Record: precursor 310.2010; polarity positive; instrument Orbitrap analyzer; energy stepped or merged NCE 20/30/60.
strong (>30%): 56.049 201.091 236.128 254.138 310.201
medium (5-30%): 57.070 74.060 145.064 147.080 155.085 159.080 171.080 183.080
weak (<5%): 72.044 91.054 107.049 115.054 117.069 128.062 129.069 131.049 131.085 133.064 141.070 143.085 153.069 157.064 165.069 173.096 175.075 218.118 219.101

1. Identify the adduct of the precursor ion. [M+H]+
2. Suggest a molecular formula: C17H27NO4
3. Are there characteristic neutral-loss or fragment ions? 57.070 = butyl cation
4. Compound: nadolol
5. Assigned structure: CC(C)(C)NCC(O)COc1cccc2c1CC(O)C(O)C2
